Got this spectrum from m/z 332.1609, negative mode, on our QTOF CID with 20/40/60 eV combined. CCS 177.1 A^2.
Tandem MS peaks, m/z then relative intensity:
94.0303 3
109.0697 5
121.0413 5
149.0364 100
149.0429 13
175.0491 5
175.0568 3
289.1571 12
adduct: [M-H]-
neutral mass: 333.1689
precursor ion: C17H22N3O4-
formula: C17H23N3O4
name: N-{2-[(2-methylcyclohexyl)oxy]ethyl}-2-{2-oxo-2H,3H-[1,3]oxazolo[4,5-b]pyridin-3-yl}acetamide
smiles: C(=O)(Cn1c(=O)oc2cccnc21)NCCOC1CCCCC1C
